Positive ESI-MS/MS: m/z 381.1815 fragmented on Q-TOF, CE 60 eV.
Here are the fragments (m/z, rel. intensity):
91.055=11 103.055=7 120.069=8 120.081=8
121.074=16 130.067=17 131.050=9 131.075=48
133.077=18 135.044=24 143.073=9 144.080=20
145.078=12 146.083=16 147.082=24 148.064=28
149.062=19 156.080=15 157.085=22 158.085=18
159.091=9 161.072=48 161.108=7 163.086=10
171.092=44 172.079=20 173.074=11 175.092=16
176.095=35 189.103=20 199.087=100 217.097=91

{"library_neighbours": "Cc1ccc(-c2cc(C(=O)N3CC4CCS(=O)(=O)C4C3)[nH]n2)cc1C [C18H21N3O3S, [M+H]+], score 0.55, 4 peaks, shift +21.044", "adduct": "[M+H]+", "candidate_formulas": "C12H28ClF3N6S (+1.4 ppm), C22H24N2O4 (+1.6 ppm), C18H31F2O2PS (-2.2 ppm), C22H25ClN4 (-6.7 ppm), C19H26ClFN4O (-9.7 ppm); 85 CHNOPSFCl formulas within 10 ppm", "formula": "C22H24N2O4", "precursor_ion": "C22H25N2O4+", "smiles": "CC1(C)Cc2cccc(OCC(=O)Nc3ccc4c(c3)CCCC(=O)N4)c2O1"}
